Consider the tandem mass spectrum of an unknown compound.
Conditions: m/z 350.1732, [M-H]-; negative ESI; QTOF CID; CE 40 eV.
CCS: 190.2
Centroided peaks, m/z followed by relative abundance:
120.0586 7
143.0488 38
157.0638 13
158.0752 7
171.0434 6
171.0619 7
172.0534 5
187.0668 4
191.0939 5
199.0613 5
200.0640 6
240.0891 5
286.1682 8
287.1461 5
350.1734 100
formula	C18H21N7O
rdbe	12
groups	amide; tertiary amine; benzene ring; piperazine; imidazole
smiles	CN1CCN(C(=O)c2ccc(-c3ncn[nH]3)cc2)CC1c1nccn1C
